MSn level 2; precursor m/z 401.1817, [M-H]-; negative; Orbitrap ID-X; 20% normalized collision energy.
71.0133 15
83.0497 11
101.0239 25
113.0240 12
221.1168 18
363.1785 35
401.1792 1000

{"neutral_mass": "402.1890", "candidate_formulas": "C19H30O9 (0.0 ppm), C16H30F3N2O4P (-1.4 ppm), C20H34O4S2 (-2.2 ppm), C11H28FN8O5P (-3.6 ppm); 51 CHNOPSFCl formulas within 5 ppm", "formula": "C19H30O9", "rdbe": "5", "class": "Lipids and lipid-like molecules > Fatty Acyls > Fatty acyl glycosides", "smiles": "CC(CCC1C(C(=O)O)=CC(=O)CC1(C)C)OC1OC(CO)C(O)C(O)C1O", "reported_from": "Ornithogalum umbellatum"}
